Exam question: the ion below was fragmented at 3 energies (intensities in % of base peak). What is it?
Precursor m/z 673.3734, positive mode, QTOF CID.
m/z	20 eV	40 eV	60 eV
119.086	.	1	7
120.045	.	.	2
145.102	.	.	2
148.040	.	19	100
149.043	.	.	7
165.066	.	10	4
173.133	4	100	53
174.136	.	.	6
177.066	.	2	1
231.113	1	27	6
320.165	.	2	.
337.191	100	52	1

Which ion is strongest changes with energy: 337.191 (C21H25N2O2+) at the low end, 148.040 (C8H6NO2+) at the high end.
Question: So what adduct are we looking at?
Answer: [2M+H]+
Question: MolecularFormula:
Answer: C21H24N2O2
Question: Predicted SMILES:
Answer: Cc1cccc(C2CCCCN2C(=O)c2cccc(C(N)=O)c2)c1C
